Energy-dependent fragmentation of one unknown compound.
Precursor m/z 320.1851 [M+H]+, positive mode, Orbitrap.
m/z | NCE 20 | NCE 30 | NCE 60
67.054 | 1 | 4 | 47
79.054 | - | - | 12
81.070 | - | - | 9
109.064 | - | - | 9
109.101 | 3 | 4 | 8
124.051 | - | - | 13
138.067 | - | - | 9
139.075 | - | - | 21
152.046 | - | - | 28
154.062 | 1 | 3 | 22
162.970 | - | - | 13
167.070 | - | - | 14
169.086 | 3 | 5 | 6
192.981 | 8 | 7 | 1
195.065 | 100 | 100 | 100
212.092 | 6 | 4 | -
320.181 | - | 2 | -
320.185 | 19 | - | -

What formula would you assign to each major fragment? 195.065 C10H11O4+, 167.070 C9H11O3+, 154.062 C8H10O3+, 152.046 C8H8O3+, 139.075 C8H11O2+, 124.051 C7H8O2+, 79.054 C6H7+, 67.054 C5H7+. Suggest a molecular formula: C18H25NO4. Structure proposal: COc1cc(C(=O)NCCC2=CCCCC2)cc(OC)c1OC.
